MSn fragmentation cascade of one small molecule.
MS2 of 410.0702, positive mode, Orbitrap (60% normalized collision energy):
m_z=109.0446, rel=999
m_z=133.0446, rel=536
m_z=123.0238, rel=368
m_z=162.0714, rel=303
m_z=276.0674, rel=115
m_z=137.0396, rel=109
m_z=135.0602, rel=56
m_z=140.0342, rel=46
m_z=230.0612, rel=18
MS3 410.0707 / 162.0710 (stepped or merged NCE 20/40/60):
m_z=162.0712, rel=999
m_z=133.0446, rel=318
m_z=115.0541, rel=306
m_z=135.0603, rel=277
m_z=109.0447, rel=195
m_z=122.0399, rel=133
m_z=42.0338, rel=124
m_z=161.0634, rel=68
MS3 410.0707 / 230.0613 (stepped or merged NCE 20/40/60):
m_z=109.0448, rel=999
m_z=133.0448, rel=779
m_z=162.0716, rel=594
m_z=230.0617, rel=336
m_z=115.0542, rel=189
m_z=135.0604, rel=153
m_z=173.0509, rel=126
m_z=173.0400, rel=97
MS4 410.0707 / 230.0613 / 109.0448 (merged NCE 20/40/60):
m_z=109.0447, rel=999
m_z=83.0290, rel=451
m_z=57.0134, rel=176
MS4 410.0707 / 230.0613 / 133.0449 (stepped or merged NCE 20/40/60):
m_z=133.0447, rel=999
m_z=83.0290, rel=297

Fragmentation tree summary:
C21H14ClFN3O3+, minus C8H5ClN2O gives C13H9FNO2+, minus C6H3NO2 gives C7H6F+
- Selected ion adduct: [M+H]+
- Molecular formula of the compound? C21H13ClFN3O3
- Best-matching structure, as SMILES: O=C(Cn1cccc(-c2nc(-c3ccccc3Cl)no2)c1=O)c1ccc(F)cc1
